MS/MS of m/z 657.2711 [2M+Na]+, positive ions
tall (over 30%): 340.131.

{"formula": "C13H23N3O4S", "precursor_ion": "C26H46N6NaO8S2+", "instrument": "Bruker timsTOF Pro 2", "collision_energy": "stepped 20/40/60 eV", "ccs": "252.8"}
